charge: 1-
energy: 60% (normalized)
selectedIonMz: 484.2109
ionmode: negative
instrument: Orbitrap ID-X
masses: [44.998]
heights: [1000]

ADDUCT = [M+HCOO]-
FORMULA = C22H26FN7O2
PRECURSOR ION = C23H27FN7O4-
GROUPS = methoxy, tertiary amine, urea, benzene ring, piperazine, aryl fluoride
SMILES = COc1ccc(CCNC(=O)N2CCN(Cc3nnnn3-c3cccc(F)c3)CC2)cc1
